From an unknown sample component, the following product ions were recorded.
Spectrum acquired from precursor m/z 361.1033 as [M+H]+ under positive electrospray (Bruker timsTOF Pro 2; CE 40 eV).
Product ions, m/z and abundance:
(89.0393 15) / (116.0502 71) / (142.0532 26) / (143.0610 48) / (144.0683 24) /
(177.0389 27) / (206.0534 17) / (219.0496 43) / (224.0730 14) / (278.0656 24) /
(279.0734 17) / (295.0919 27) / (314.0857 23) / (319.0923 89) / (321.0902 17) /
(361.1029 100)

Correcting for [M+H]+, the parent compound comes out at 361.1033 - 1.0073 = 360.0960 Da.
Filtering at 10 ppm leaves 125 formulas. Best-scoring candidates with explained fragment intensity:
C13H12F4N6O2 +0.7 ppm, 85%
C15H18F2N2O4S +1.4 ppm, 94%
C11H17FN8OS2 +2.6 ppm, 93%
C16H11F3N6O +3.8 ppm, 91%
Coverage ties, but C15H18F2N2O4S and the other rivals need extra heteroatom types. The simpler C16H11F3N6O is right (+3.8 ppm; RDBE 13).
Assign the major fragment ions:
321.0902 C16H10FN6O+, loss of F2H2
319.0923 C14H10F3N6+, loss of C2H2O
219.0496 C7H6F3N4O+, loss of C9H6N2
177.0389 C5H4F3N4+, loss of C11H8N2O
Structural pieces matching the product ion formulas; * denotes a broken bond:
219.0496 *Oc1cc(C)nc2nc(C(F)(F)F)nn12
Pretty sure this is Cc1cc(Oc2ccc(-n3cccn3)cc2)n2nc(C(F)(F)F)nc2n1 - formula checks out as C16H11F3N6O.
